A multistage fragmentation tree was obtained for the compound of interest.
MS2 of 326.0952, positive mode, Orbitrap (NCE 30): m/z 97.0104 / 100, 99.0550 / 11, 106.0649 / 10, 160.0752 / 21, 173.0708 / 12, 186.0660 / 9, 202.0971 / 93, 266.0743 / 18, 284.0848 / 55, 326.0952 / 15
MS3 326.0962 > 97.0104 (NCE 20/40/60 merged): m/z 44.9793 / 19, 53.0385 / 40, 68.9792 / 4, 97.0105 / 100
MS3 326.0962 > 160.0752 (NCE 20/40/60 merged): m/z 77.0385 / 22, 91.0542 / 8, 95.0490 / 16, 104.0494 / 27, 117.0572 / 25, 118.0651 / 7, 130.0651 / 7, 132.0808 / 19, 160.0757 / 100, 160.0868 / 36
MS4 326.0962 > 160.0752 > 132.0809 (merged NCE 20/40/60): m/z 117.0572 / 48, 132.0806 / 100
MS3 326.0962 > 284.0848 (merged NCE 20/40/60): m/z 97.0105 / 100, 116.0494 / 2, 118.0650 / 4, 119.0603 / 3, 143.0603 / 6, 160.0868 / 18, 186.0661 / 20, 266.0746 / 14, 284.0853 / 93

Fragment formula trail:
C17H16N3O2S+ -(C12H11N3O2)-> C5H5S+
C17H16N3O2S+ -(C7H6N2OS)-> C10H10NO+ -(CO)-> C9H10N+
C17H16N3O2S+ -(C2H2O)-> C15H14N3OS+
- Precursor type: [M+H]+
- Write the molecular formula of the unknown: C17H15N3O2S
- Structure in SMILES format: O=C1CC(c2noc(Cc3cccs3)n2)CN1c1ccccc1
